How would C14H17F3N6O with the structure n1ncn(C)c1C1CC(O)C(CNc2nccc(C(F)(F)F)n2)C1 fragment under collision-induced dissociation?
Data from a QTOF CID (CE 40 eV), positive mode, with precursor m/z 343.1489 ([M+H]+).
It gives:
pic 77.039 / 4 (C6H5+)
pic 79.055 / 7 (C6H7+)
pic 84.056 / 14 (C3H6N3+)
pic 94.065 / 3 (C6H8N+)
pic 97.064 / 3 (C6H9O+)
pic 121.071 / 4
pic 134.072 / 4 (C7H8N3+)
pic 146.072 / 6 (C8H8N3+)
pic 147.079 / 19
pic 149.095 / 4
pic 150.103 / 8 (C8H12N3+)
pic 156.037 / 3 (C6H4F2N3+)
pic 160.087 / 2 (C9H10N3+)
pic 162.103 / 100 (C9H12N3+)
pic 164.043 / 3 (C5H5F3N3+)
pic 176.043 / 38 (C6H5F3N3+)
pic 325.139 / 7 (C14H16F3N6+)
